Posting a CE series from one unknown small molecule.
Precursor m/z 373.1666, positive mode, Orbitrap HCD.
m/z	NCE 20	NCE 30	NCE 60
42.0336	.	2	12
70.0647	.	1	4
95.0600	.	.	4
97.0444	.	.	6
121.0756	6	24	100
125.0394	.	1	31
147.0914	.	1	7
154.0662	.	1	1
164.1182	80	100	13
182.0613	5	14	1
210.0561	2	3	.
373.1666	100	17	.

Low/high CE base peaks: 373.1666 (C19H22FN4O3+) / 121.0756 (C7H9N2+).
Q: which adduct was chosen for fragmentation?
[M+H]+
Determine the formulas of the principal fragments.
182.0613 C9H9FNO2+; 164.1182 C9H14N3+; 125.0394 C7H6FO+; 121.0756 C7H9N2+; 42.0336 C2H4N+
Which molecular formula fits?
C19H21FN4O3
Propose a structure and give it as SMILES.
O=C(COc1ccc(F)cc1)NCC(=O)N1CCN(c2ccccn2)CC1
Proper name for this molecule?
2-(4-FLUOROPHENOXY)-N-{2-OXO-2-[4-(PYRIDIN-2-YL)PIPERAZIN-1-YL]ETHYL}ACETAMIDE
